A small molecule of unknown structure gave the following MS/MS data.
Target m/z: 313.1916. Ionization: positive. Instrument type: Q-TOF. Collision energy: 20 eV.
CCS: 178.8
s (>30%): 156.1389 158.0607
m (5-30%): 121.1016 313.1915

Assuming [M+H]+, subtracting the adduct gives 313.1916 - 1.0073 = 312.1843 Da for the neutral.
There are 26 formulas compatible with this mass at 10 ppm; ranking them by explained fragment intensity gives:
C19H24N2O2 +1.7 ppm, 100%
C9H22F2N8O2 +3.0 ppm, 97%
C16H25FN2O3 -1.9 ppm, 59%
C12H21FN8O +6.7 ppm, 59%
C16H28N2O2S -9.1 ppm, 59%
Highest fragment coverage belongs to C19H24N2O2, which deviates by +1.7 ppm and has RDBE 9.
Top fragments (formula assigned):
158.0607 C10H8NO+, loss of C9H17NO
156.1389 C9H18NO+, loss of C10H7NO
121.1016 C9H13+, loss of C10H12N2O2
The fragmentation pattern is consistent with O=c1[nH]cc(CNCC2(C3(O)CCC3)CCC2)c2ccccc12, formula C19H24N2O2.
